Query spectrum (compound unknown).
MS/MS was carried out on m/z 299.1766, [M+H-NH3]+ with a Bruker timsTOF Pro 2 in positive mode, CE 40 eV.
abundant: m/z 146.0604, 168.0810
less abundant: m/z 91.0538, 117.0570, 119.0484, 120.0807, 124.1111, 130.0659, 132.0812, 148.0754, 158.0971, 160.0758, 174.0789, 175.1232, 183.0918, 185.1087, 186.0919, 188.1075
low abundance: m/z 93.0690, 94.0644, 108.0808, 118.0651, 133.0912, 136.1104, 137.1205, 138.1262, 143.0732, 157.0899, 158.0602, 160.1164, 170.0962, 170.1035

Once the [M+H-NH3]+ adduct is accounted for, M = 299.1766 + 16.0193 = 315.1959 Da.
Considering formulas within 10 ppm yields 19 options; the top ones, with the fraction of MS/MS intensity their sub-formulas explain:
C18H25N3O2 +3.8 ppm, 97%
C8H23F2N9O2 +5.1 ppm, 82%
C11H22FN9O +8.7 ppm, 97%
Result: C18H25N3O2 (+3.8 ppm, RDBE 8). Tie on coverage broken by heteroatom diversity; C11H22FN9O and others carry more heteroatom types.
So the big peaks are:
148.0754 C9H10NO+, loss of C9H13NO
146.0604 C9H8NO+, loss of C9H15NO
132.0812 C9H10N+, loss of C9H13NO2
124.1111 C8H14N+, loss of C10H9NO2
119.0484 C8H7O+, loss of C10H16N2O
117.0570 C8H7N+, loss of C10H16NO2
91.0538 C7H7+, loss of C11H16N2O2
Give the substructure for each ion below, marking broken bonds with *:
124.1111 *N(C1CCCC1)C1CC1
119.0484 *C(=O)c1c(*)cccc1C
117.0570 *CNc1cccc(C)c1*
91.0538 *c1cccc(C)c1*
The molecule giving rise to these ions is Cc1cccc(NCC(=O)N(C2CCCC2)C2CC2)c1C(N)=O (C18H25N3O2).
